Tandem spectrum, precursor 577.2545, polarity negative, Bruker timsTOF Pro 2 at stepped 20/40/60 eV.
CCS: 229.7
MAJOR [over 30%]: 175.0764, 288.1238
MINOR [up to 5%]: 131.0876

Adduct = [2M-H]-
Formula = C16H19NO4
Smiles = Cc1ccccc1C1CC1C(=O)N1CCOCC1C(=O)O
